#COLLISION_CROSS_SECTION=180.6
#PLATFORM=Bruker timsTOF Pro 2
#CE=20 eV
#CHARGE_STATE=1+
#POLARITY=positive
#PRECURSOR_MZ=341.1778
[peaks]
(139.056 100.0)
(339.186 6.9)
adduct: [M+H]+
candidate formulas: C19H21FN4O (+1.7 ppm), C22H20N4 (+5.1 ppm), C13H26ClFN4O3 (+8.2 ppm), C9H25ClN10S (+9.5 ppm); 43 CHNOPSFCl formulas within 10 ppm
formula: C19H21FN4O
name: 6-(4-{[(3-fluoro-4-methoxyphenyl)methyl]amino}piperidin-1-yl)pyridine-3-carbonitrile
smiles: COc1ccc(CNC2CCN(c3ccc(C#N)cn3)CC2)cc1F
